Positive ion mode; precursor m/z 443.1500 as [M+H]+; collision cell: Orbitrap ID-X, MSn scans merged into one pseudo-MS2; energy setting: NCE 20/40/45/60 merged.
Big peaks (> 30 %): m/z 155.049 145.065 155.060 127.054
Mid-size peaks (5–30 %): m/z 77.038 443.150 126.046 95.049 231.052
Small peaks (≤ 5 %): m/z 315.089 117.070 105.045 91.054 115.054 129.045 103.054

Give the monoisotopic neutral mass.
442.1430
Suggest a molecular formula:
C28H18N4O2
Give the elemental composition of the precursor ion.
C28H19N4O2+
Anyone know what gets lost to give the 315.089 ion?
C10H8
Characteristic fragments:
77.038 = phenyl
Molecular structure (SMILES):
O=C(c1ccc2ccccc2c1)c1nn(-c2ccccc2)c2nc(=O)cc(-c3ccccc3)n12
